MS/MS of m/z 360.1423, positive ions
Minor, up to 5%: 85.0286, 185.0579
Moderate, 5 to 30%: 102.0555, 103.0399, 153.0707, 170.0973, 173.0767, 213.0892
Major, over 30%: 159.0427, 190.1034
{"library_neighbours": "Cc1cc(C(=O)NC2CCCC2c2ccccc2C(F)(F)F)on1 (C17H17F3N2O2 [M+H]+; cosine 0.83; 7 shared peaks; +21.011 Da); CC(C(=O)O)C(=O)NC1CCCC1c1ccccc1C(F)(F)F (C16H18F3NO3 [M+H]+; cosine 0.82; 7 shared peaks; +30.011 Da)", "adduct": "[M+H]+", "neutral_mass": "359.1344", "candidate_formulas": "C17H20F3NO4 (+1.6 ppm), C14H27ClFNO4S (+4.7 ppm), C12H21N7O4S (-7.1 ppm), C15H22FN3O4S (+9.8 ppm); 71 CHNOPSFCl formulas within 10 ppm", "formula": "C17H20F3NO4", "rdbe": "7", "smiles": "COC(C)(C(=O)O)C(=O)NC1CCCC1c1ccccc1C(F)(F)F", "name": "2-methoxy-2-methyl-2-({2-[2-(trifluoromethyl)phenyl]cyclopentyl}carbamoyl)acetic acid", "instrument": "Bruker timsTOF Pro 2", "collision_energy": "40 eV", "ccs": "172.2"}
